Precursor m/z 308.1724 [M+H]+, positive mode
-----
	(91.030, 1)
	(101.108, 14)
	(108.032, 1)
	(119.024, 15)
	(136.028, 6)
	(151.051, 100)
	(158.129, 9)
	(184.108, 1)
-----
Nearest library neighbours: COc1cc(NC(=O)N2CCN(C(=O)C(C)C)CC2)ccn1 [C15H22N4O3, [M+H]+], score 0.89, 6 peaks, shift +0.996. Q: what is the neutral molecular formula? C14H21N5O3. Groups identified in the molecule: amide; methoxy; tertiary amine; urea; pyridine; piperazine. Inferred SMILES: COc1cc(NC(=O)NCC(=O)N2CCN(C)CC2)ccn1. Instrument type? Bruker timsTOF Pro 2. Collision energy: 40 eV. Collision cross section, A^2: 175.8.
